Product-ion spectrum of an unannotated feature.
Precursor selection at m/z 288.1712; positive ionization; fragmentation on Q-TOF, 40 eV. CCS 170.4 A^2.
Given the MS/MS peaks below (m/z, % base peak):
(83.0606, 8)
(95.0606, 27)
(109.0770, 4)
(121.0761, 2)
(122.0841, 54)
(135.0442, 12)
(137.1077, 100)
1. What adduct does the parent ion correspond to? [M+H]+
2. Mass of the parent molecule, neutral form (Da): 287.1634
3. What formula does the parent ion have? C16H22N3O2+
4. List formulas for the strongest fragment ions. 137.1077 C8H13N2+, 135.0442 C8H7O2+, 122.0841 C7H10N2+, 109.0770 C6H9N2+, 95.0606 C5H7N2+, 83.0606 C4H7N2+
5. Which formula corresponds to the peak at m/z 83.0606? C4H7N2+
6. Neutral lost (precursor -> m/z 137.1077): C8H9NO2
7. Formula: C16H21N3O2
8. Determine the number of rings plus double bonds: 8
9. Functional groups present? secondary amine; benzene ring; pyrazole
10. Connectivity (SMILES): CC(C)(C)c1n[nH]cc1CNCc1cccc2c1OCO2
